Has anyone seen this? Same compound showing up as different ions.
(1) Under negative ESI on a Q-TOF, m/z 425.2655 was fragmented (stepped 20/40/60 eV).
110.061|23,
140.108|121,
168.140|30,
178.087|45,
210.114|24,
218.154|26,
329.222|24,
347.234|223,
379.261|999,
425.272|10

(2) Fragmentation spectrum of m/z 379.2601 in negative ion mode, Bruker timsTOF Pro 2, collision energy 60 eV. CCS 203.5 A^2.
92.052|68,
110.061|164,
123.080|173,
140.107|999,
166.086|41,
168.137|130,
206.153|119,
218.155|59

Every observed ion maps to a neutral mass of 380.2673 from 425.2655 as [M+HCOO]-; 380.2674 from 379.2601 as [M-H]-.
{"formula": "C21H36N2O4", "fragments": "from the [M-H]- precursor, 206.153 C13H20NO-; 168.137 C10H18NO-; 140.107 C8H14NO-; 123.080 C8H11O-; 110.061 C6H8NO-", "smiles": "C1CCC(CC)(C(=O)N2CCC(O)(CNC(=O)C3(CCOC)CC3)CC2)C1"}
